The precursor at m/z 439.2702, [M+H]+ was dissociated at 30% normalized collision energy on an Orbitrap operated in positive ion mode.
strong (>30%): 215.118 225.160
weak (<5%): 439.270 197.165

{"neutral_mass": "438.2631", "candidate_formulas": "C25H34N4O3 (-0.4 ppm), C22H41ClF2N2S (-4.1 ppm), C15H35FN10O2S (-4.6 ppm); 35 CHNOPSFCl formulas within 5 ppm", "formula": "C25H34N4O3", "rdbe": "11", "smiles": "CCCCN1CCN(C(=O)C2CC(=O)N(c3ccc4c(c3)CCN4C(=O)C3CC3)C2)CC1", "name": "4-(4-BUTYLPIPERAZINE-1-CARBONYL)-1-(1-CYCLOPROPANECARBONYL-2,3-DIHYDRO-1H-INDOL-5-YL)PYRROLIDIN-2-ONE"}
